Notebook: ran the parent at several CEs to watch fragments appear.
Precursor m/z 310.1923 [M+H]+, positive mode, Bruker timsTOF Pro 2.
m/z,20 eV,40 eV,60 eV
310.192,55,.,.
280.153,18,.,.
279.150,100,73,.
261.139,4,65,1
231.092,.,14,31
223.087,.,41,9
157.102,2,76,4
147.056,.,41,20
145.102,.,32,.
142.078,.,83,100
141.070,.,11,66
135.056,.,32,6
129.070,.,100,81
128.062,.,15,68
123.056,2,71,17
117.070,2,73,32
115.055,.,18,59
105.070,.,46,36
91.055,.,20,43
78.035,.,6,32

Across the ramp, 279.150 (C18H19N2O+) is the base peak at the low end and 142.078 (C11H10+) at the high end.
FORMULA	C19H23N3O
NAME	2-(1,1-dimethyl-2,3,4,5-tetrahydro-1H-3-benzazepin-3-yl)-N-methylpyridine-3-carboxamide
SMILES	CNC(=O)c1cccnc1N1CCc2ccccc2C(C)(C)C1
